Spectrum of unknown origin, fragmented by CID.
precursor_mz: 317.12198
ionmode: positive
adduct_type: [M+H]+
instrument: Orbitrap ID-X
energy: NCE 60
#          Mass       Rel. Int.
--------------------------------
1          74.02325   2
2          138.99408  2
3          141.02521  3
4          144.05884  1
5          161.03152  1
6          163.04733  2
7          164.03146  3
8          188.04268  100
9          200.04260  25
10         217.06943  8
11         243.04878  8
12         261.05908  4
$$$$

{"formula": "C13H15F3N4O2", "smiles": "CC(C)(C)OC(=O)NCc1nnc2cc(C(F)(F)F)ccn12"}
